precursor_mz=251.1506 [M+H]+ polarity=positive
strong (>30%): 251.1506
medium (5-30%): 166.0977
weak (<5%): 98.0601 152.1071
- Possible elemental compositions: C12H18N4O2 (+1.4 ppm), C9H19FN4O3 (-3.2 ppm), C7H19ClN8 (+4.8 ppm); 4 CHNOPSFCl formulas within 5 ppm
- Formula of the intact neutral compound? C12H18N4O2
- Any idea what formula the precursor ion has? C12H19N4O2+
- Annotation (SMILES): Cc1nnc(N2CCCC(N3CCCC3=O)C2)o1
- MS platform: Orbitrap ID-X
- Collision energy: NCE 20%
